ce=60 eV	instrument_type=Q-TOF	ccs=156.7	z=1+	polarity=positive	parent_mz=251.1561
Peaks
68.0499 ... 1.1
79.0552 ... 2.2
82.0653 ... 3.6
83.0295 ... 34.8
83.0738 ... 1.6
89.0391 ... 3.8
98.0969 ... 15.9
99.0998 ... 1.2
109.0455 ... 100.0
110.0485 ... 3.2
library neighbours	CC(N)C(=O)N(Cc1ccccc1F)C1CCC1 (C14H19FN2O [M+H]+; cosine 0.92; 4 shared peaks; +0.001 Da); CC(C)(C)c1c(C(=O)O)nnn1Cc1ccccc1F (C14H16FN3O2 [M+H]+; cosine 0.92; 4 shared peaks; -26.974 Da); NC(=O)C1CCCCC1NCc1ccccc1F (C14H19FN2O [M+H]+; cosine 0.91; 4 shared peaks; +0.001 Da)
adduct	[M+H]+
candidate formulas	C16H23Cl (0.0 ppm), C14H19FN2O (+2.7 ppm), C13H24ClFO (-4.6 ppm), C14H22N2S (-6.2 ppm), C7H16F2N8 (+8.9 ppm); 9 CHNOPSFCl formulas within 10 ppm
formula	C14H19FN2O
fragments	109.0455 C7H6F+, 98.0969 C6H12N+, 89.0391 C7H5+, 82.0653 C5H8N+
rdbe	6
smiles	CC1CCNCC1NC(=O)Cc1ccccc1F
name	2-(2-fluorophenyl)-N-(4-methylpiperidin-3-yl)acetamide
